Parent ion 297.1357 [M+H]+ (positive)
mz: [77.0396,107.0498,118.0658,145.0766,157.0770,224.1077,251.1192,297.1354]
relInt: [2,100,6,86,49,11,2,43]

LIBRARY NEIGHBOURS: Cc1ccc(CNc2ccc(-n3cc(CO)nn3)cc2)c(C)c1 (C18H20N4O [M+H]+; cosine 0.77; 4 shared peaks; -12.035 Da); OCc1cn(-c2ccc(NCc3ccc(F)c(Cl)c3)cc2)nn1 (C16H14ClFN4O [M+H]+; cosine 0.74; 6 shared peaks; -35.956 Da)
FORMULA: C16H16N4O2
FRAGMENTS: 107.0498 C7H7O+
DIAGNOSTIC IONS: 107.0498 = hydroxybenzyl
GROUPS: phenol; alcohol; aniline nitrogen; benzene ring
SMILES: OCc1cn(-c2ccc(NCc3ccc(O)cc3)cc2)nn1
INSTRUMENT: Bruker timsTOF Pro 2
COLLISION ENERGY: 20 eV
